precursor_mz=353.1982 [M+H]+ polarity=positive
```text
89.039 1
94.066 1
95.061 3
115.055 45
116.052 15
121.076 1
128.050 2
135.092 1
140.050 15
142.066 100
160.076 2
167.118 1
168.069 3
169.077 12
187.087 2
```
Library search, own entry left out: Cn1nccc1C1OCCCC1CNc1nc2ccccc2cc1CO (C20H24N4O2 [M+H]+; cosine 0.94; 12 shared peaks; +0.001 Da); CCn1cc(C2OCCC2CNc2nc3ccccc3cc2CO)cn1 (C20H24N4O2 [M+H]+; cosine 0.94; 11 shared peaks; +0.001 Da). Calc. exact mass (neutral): 352.1899. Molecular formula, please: C20H24N4O2. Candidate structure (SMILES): Cn1cc(C2OCCCC2CNc2nc3ccccc3cc2CO)cn1. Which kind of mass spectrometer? Bruker timsTOF Pro 2. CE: 60 eV. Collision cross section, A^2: 185.1.
